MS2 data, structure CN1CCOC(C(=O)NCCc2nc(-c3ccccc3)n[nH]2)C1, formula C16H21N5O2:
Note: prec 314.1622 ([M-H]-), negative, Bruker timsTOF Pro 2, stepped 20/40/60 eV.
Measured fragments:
peak_mz: 115.0428; 157.0641; 158.0726; 170.0718; 187.0995; 314.1631
Relative intensity: 94; 61; 577; 37; 469; 999
ion: -; -; C9H8N3-; C10H8N3-; C10H11N4-; C16H20N5O2-
Collision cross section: 178.5
